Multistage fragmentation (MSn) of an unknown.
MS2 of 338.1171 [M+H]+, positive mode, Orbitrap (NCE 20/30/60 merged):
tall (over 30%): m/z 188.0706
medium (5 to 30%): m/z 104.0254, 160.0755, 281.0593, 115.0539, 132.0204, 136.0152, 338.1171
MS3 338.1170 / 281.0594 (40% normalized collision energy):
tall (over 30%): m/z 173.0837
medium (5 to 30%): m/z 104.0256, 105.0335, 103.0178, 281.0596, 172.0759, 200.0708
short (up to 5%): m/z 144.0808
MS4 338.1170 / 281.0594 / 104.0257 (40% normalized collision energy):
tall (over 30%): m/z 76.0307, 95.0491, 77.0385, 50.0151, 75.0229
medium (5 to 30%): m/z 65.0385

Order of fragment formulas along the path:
C15H20N3O4S+, minus C3H7N gives C12H13N2O4S+, minus C5H9N2O3S gives C7H4O+
formula	C15H19N3O4S
smiles	NS(=O)(=O)C1CCN(C(=O)c2ccc(C(=O)NC3CC3)cc2)C1
name	N-cyclopropyl-4-(3-sulfamoylpyrrolidine-1-carbonyl)benzamide
